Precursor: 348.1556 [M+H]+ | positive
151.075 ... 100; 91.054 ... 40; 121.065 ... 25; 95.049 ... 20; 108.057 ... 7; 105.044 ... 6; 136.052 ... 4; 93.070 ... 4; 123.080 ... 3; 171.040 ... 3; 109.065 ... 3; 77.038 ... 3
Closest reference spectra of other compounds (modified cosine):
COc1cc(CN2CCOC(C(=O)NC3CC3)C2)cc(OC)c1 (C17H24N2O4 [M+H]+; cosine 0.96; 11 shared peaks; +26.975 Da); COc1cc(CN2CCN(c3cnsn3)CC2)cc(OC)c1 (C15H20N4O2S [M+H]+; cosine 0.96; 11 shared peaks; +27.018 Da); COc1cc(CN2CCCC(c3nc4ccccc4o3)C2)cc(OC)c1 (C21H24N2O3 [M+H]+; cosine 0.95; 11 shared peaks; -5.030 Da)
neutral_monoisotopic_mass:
347.1481
Candidate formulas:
C17H21N3O5 (+0.6 ppm), C8H23F2N9S2 (-0.8 ppm), C18H25N3S2 (-1.9 ppm), C14H25ClF3NO3 (+2.4 ppm), C12H22ClN7O3 (+3.0 ppm); 30 CHNOPSFCl formulas within 5 ppm
Predicted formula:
C17H21N3O5
Formula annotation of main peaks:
151.075 C9H11O2+; 121.065 C8H9O+; 91.054 C7H7+
Anyone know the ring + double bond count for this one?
9
Can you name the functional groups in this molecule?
ester, amide, methoxy, benzene ring, pyrazole
Propose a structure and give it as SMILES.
CCOC(=O)c1cc(C(=O)NCc2cc(OC)cc(OC)c2)nn1C
Proper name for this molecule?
ethyl 3-{[(3,5-dimethoxybenzyl)amino]carbonyl}-1-methyl-1H-pyrazole-5-carboxylate
Instrument:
Orbitrap ID-X
CE:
60% (normalized)
